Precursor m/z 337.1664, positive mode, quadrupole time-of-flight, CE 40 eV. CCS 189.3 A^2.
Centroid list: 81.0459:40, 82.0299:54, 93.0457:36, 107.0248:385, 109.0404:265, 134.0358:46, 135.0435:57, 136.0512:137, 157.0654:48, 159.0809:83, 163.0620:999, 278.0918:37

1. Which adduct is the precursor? [M+H]+
2. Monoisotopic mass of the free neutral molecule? 336.1586
3. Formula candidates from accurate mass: C12H20N10S (-0.6 ppm), C14H23F3N4S (-1.3 ppm), C19H20N4O2 (+1.5 ppm), C9H18F2N10O2 (+2.7 ppm); 44 CHNOPSFCl formulas within 10 ppm
4. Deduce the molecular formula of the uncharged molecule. C19H20N4O2
5. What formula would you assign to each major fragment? 163.0620 C7H7N4O+; 159.0809 C11H11O+; 136.0512 C6H6N3O+
6. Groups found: benzene ring; pyrimidine
7. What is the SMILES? c1cc(C2=CCN(c3ncnc4onc(C)c34)CC2)ccc1OCC
